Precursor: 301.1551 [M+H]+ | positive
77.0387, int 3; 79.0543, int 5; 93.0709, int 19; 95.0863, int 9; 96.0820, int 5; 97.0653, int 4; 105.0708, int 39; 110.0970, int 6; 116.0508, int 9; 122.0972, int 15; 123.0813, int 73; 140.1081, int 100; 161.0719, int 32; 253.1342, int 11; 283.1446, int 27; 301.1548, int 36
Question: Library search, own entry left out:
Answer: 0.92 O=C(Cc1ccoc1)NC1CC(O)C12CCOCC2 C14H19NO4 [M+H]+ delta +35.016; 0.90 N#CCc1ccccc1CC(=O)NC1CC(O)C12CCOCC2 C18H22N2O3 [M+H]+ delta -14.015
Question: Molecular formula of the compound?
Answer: C17H20N2O3
Question: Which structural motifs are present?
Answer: amide; alcohol; nitrile; benzene ring
Question: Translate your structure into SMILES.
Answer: N#Cc1cccc(CC(=O)NC2CC(O)C23CCOCC3)c1
Question: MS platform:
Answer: Bruker timsTOF Pro 2
Question: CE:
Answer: 20 eV
Question: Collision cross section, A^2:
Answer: 173.2
